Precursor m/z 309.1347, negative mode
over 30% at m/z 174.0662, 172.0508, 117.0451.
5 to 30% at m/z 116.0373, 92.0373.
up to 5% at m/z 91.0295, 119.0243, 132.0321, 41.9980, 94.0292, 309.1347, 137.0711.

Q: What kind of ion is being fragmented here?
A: [M-H]-
Q: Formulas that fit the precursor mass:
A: C12H19ClN8 (-0.5 ppm), C17H18N4O2 (-3.2 ppm), C11H23ClN4O4 (+3.8 ppm); 17 CHNOPSFCl formulas within 5 ppm
Q: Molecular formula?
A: C17H18N4O2
Q: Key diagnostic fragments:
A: 41.9980 = cyanate
Q: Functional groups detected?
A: amide; benzene ring; pyridine; imidazole
Q: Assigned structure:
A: CCOc1ncccc1CN(C)C(=O)c1ccc2nc[nH]c2c1
Q: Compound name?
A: N-[(2-ETHOXYPYRIDIN-3-YL)METHYL]-N-METHYL-1H-1,3-BENZODIAZOLE-5-CARBOXAMIDE
Q: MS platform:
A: Orbitrap ID-X
Q: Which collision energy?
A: NCE 60%
